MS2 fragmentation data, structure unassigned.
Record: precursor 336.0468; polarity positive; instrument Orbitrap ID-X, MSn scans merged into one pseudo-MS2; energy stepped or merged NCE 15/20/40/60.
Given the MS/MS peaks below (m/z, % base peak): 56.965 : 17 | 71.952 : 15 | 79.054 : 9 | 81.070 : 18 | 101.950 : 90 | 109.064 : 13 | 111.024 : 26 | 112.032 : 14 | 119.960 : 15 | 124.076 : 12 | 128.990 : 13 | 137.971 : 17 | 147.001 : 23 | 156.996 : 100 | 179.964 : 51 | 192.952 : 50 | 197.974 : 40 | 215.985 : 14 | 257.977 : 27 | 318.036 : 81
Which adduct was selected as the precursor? [M+H]+
Neutral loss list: H2O (water) to 318.036
Candidate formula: C13H15ClFNO4S
Deduced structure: O=C(O)CCC1CCCN1S(=O)(=O)c1cc(F)ccc1Cl
